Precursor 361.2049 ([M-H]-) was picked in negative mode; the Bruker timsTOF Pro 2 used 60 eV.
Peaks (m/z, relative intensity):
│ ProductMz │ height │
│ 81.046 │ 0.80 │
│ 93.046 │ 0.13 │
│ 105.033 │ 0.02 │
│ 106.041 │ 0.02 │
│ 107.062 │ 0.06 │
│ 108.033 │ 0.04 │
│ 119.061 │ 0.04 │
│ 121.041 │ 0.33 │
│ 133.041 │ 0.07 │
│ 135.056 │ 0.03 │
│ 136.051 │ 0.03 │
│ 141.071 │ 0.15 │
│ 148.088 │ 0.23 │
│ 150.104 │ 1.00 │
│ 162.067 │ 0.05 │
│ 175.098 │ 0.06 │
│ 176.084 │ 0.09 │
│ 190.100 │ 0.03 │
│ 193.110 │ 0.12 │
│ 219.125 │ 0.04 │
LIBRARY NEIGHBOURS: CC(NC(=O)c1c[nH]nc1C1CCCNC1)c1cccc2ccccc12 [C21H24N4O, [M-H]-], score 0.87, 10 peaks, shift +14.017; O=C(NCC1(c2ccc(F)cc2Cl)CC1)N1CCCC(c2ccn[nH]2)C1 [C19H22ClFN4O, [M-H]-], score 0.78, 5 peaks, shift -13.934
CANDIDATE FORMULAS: C11H29ClF2N8O (+0.2 ppm), C22H26N4O (+4.2 ppm), C13H29F3N4O4 (-5.3 ppm), C22H34S2 (+5.5 ppm), C20H36Cl2O (-5.9 ppm); 36 CHNOPSFCl formulas within 10 ppm
FORMULA: C22H26N4O
SMILES: CC(Cc1ccc2ccccc2c1)NC(=O)c1c[nH]nc1C1CCCNC1
